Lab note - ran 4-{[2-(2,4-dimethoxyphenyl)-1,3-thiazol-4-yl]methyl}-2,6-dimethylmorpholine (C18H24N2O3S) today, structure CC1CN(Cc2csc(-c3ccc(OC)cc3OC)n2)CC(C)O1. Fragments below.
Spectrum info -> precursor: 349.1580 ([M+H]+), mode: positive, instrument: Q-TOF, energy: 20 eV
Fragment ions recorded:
dominant, above 30% of base peak | 234.059 [C12H12NO2S+] 349.158 [C18H25N2O3S+]
intermediate, 5-30% | 236.058 236.140
